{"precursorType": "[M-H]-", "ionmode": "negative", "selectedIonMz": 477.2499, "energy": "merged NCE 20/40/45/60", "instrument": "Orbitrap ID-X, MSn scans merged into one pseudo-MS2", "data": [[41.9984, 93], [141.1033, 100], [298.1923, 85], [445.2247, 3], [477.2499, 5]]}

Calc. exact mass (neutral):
478.2580
Candidate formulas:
C27H34N4O4 (-1.7 ppm), C21H39ClN4O6 (+2.9 ppm), C19H41ClF2N4O3S (+3.3 ppm), C23H44ClN2O2PS (+4.6 ppm); 79 CHNOPSFCl formulas within 5 ppm
What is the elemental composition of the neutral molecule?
C27H34N4O4
Assigned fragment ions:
298.1923 C18H24N3O-; 141.1033 C7H13N2O-; 41.9984 CNO-
Any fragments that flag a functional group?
41.9984 = cyanate
Please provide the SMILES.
COC(=O)c1c(C)[nH]c(C(=O)N2CCC(CC(=O)NCCc3c[nH]c4ccc(C)cc34)CC2)c1C
